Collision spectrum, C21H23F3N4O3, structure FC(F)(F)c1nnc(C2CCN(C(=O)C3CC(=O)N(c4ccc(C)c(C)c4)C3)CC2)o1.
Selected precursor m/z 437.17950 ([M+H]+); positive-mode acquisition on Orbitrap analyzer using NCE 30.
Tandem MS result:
pico 134.09590 intens. 100 | pico 256.10525 intens. 2 | pico 284.10069 intens. 16
pico 304.09051 intens. 15 | pico 437.17969 intens. 3
